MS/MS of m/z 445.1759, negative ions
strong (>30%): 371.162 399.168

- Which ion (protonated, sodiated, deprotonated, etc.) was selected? [M+HCOO]-
- Formulas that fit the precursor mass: C20H25ClN6O (-0.3 ppm), C18H34Cl2O5 (-1.6 ppm), C16H32O9S (+2.5 ppm); 56 CHNOPSFCl formulas within 5 ppm
- What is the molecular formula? C20H25ClN6O
- What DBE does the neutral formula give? 11
- What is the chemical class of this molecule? Organoheterocyclic compounds > Indoles and derivatives > Indoles
- Tentative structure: O=C(CC1(Cn2cnnn2)CCCCC1)NCCc1c[nH]c2ccc(Cl)cc12
- Instrument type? Orbitrap ID-X
- Collision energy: NCE 15
